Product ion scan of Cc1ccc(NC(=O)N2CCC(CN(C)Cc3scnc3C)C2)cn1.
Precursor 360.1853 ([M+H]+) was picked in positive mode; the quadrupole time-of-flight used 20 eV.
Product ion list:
226.1379 100
135.0560 34
112.0221 5
125.1081 3
